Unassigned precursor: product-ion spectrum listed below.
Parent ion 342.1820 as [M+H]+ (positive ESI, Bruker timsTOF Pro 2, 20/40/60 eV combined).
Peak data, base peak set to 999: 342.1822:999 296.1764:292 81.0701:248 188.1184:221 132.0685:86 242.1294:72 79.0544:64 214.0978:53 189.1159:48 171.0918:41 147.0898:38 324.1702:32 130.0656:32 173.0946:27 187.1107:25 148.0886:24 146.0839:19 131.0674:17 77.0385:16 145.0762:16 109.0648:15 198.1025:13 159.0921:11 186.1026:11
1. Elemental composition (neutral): C19H23N3O3
2. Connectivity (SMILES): Cc1cc(C)n(-c2cccc(NC(=O)C3CCC(C(=O)O)CC3)c2)n1
3. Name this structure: (1r,4r)-4-{[3-(3,5-dimethyl-1H-pyrazol-1-yl)phenyl]carbamoyl}cyclohexane-1-carboxylic acid
